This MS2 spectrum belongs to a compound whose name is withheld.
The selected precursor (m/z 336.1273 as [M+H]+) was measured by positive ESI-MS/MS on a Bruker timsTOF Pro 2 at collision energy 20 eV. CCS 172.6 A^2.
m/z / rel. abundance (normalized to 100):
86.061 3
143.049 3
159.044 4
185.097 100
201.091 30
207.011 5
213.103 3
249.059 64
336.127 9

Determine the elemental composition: C17H21NO4S. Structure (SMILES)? CCCOc1ccc2cc(S(=O)(=O)N3CCOCC3)ccc2c1.
